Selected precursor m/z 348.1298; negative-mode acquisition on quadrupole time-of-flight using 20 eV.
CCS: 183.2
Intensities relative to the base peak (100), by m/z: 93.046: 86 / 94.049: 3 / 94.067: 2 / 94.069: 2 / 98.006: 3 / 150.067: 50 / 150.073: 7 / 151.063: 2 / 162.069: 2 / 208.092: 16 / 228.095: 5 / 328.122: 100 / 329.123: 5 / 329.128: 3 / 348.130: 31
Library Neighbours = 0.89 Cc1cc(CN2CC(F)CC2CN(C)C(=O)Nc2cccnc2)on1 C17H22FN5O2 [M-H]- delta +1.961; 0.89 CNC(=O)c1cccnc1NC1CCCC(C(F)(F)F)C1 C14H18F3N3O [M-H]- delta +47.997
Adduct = [M-H]-
Formula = C16H20FN5OS
Smiles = CN(CC1CC(F)CN1Cc1nccs1)C(=O)Nc1cccnc1
